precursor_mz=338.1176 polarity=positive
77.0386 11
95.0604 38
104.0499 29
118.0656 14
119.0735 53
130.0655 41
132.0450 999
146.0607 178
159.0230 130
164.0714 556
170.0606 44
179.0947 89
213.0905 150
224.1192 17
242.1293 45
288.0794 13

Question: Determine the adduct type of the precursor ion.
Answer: [M+H]+
Question: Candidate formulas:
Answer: C15H19N3O4S (+2.1 ppm), C13H21FNO6P (+3.8 ppm), C12H23ClF3NO2S (+3.9 ppm); 68 CHNOPSFCl formulas within 10 ppm
Question: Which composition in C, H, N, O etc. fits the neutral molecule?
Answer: C15H19N3O4S
Question: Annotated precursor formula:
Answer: C15H20N3O4S+
Question: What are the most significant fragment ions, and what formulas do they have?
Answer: 179.0947 C10H13NO2+; 164.0714 C9H10NO2+; 146.0607 C9H8NO+; 132.0450 C8H6NO+; 130.0655 C9H8N+; 119.0735 C8H9N+; 95.0604 C5H7N2+
Question: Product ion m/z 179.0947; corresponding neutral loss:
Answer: C5H7N2O2S
Question: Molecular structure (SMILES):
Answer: CCN(c1ccccc1C(=O)OC)S(=O)(=O)c1cn(C)c(C)n1
Question: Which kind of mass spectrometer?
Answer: Bruker timsTOF Pro 2
Question: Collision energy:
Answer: 40 eV
Question: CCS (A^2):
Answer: 172.6
